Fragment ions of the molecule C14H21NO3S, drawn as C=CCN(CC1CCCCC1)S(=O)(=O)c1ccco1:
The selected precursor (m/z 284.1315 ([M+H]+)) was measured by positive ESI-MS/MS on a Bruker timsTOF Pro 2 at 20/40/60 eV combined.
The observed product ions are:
130.9807(100%)
188.0384(54%)
220.1706(46%)
97.1021(45%)
124.0766(18%)
83.0138(16%)
79.0556(9%)
107.0500(8%)
